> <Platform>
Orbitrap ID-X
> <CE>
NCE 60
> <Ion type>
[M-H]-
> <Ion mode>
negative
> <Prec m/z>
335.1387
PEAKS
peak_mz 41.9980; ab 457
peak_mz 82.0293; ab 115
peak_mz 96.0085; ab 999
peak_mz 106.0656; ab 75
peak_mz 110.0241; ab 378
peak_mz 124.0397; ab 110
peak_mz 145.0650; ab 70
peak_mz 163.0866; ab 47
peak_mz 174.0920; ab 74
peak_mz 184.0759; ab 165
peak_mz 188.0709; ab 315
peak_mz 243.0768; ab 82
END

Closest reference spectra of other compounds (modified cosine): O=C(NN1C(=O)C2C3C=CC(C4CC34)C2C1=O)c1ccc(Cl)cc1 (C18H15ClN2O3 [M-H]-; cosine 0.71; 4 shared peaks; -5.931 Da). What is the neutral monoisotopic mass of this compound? 336.1474. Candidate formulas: C13H17FN8O2 (+0.4 ppm), C8H20F4N8S (-2.4 ppm), C16H16N8O (+3.8 ppm), C20H20N2O3 (-4.2 ppm), C8H17F5N8O (+4.2 ppm); 27 CHNOPSFCl formulas within 5 ppm. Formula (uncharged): C20H20N2O3. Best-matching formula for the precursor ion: C20H19N2O3-. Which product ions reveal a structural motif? 41.9980 = cyanate. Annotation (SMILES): Cc1cccc(NC(=O)CN2C(=O)C3C4C=CC(C5CC45)C3C2=O)c1.
